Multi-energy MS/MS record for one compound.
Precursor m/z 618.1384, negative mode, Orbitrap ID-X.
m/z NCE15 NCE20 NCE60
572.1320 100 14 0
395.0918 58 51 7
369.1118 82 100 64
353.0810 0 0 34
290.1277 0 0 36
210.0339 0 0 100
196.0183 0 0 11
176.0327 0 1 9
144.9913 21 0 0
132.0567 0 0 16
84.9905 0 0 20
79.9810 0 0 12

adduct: [M+HCOO]-
formula: C25H22F3N7O4S
class: Amines
smiles: CN(c1ccc(NC(=O)Nc2ccc(OC(F)(F)F)cc2)cc1)c1ccnc(Nc2cccc(S(N)(=O)=O)c2)n1
